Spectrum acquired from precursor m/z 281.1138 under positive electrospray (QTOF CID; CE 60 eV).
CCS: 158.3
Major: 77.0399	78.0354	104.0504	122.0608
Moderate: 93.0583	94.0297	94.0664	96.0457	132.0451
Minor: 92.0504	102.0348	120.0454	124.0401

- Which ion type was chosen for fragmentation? [M+H]+
- Based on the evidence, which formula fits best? C13H16N2O5
- Elemental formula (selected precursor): C13H17N2O5+
- Report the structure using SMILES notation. C(C)Oc1cccnc1C(=O)N1CCOC(C(=O)O)C1
